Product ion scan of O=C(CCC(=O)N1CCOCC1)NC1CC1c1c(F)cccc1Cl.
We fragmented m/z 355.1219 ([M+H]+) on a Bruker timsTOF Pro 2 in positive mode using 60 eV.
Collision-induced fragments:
```
70.030, 18 (C3H4NO+)
88.076, 15 (C4H10NO+)
114.056, 54 (C5H8NO2+)
133.045, 60 (C9H6F+)
134.053, 100 (C9H7F+)
142.087, 60 (C7H12NO2+)
143.006, 11 (C7H5ClF+)
170.082, 26 (C8H12NO3+)
```
Collision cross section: 188.6
